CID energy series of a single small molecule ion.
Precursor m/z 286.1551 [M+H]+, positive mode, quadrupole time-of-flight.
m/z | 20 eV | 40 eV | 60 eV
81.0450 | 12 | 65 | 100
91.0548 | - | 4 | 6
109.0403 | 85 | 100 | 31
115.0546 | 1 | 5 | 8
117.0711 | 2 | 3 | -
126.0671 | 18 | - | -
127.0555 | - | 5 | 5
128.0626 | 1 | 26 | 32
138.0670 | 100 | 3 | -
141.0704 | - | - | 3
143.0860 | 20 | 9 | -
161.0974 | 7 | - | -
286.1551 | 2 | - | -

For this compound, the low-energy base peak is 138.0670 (C6H8N3O+) and the high-energy base peak is 81.0450 (C4H5N2+).
Formula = C16H19N3O2
Smiles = O=C(Cc1ccn[nH]1)NCC1CCOC1c1ccccc1
